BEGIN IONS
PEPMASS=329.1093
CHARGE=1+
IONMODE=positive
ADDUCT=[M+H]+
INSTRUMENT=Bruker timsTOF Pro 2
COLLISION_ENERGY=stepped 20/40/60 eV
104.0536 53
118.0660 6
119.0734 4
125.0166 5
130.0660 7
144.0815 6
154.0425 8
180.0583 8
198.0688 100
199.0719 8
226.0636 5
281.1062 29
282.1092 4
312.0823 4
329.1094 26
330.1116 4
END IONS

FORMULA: C15H21ClN2O2S
PRECURSOR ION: C15H22ClN2O2S+
SMILES: CSCCC(N)C(=O)N1CCOC(c2ccccc2Cl)C1
